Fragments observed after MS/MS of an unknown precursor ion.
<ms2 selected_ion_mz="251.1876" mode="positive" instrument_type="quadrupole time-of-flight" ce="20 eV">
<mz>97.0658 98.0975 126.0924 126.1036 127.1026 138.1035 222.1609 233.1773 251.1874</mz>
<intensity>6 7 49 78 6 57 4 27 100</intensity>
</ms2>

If [M+H]+ is correct, the neutral compound is 251.1876 - 1.0073 = 250.1803 Da.
Candidates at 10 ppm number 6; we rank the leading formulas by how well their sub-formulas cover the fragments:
C13H22N4O +3.8 ppm, 97%
C11H27N2O2P -2.8 ppm, 74%
C10H23FN4O2 -0.7 ppm, 16%
C12H27ClN2O -3.5 ppm, 13%
C12H26O5 +9.2 ppm, 11%
Most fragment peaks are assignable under C13H22N4O, so it is kept (+3.8 ppm, RDBE 5).
So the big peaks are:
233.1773 C13H21N4+, loss of water (H2O)
222.1609 C12H20N3O+, loss of CH3N
138.1035 C7H12N3+, loss of C6H11NO
126.1036 C6H12N3+, loss of C7H11NO
126.0924 C7H12NO+, loss of C6H11N3
98.0975 C6H12N+, loss of C7H11N3O
97.0658 C6H9O+, loss of C7H14N4
Substructure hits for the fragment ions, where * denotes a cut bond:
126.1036 *Nc1cc(CC)n(C)n1
126.0924 *C(=O)C1CNCC1(C)C
98.0975 *C1CNCC1(C)C
Note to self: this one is CCc1cc(NC(=O)C2CNCC2(C)C)nn1C, C13H22N4O.
